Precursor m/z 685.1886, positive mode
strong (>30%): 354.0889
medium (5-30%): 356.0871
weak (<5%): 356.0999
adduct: [2M+Na]+
neutral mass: 331.0991
formula: C16H17N3O3S
precursor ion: C32H34N6NaO6S2+
instrument: Bruker timsTOF Pro 2
collision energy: 20 eV
ccs: 260.0
